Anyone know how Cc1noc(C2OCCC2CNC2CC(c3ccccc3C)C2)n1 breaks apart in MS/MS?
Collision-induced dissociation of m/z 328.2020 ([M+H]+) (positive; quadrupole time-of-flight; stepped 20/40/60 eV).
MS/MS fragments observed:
MZ: 69.045 | abundance: 30 / MZ: 77.039 | abundance: 33 /
MZ: 79.055 | abundance: 42 / MZ: 91.055 | abundance: 147 /
MZ: 103.055 | abundance: 50 / MZ: 105.070 | abundance: 457 /
MZ: 115.055 | abundance: 189 / MZ: 117.070 | abundance: 244 /
MZ: 127.054 | abundance: 32 / MZ: 128.062 | abundance: 107 /
MZ: 129.070 | abundance: 196 / MZ: 130.078 | abundance: 355 /
MZ: 143.086 | abundance: 77 / MZ: 145.102 | abundance: 910 /
MZ: 167.082 | abundance: 147 / MZ: 328.202 | abundance: 1000
Ion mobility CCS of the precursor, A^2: 177.9
